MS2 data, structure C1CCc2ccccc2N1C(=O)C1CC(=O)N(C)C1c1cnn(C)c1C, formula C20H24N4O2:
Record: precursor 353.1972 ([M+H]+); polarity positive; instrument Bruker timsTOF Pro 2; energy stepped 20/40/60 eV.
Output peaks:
132.0447=51% = C8H6NO+;132.0810=15% = C9H10N+;142.0652=17% = C10H8N+;160.0758=31% = C10H10NO+;192.1132=15% = C10H14N3O+;
198.0918=34% = C13H12NO+;351.1797=19%;353.1976=100% = C20H25N4O2+
Collision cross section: 192.2
